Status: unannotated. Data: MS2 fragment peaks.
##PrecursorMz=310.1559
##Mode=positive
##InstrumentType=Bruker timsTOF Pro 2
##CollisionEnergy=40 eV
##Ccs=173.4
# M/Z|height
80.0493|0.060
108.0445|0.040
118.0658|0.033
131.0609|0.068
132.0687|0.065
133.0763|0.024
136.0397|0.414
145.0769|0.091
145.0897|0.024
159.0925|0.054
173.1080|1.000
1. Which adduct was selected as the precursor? [M+H]+
2. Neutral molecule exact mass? 309.1477
3. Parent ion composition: C18H20N3O2+
4. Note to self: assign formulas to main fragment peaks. 173.1080 C11H13N2+; 145.0769 C9H9N2+; 136.0397 C7H6NO2+; 132.0687 C8H8N2+; 131.0609 C8H7N2+
5. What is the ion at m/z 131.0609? C8H7N2+
6. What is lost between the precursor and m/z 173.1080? C7H7NO2
7. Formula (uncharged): C18H19N3O2
8. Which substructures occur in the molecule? amide; aniline nitrogen; benzene ring
9. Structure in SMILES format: O=C(c1coc(C2CC2)n1)N1CCN(C2CC2)c2ccccc21
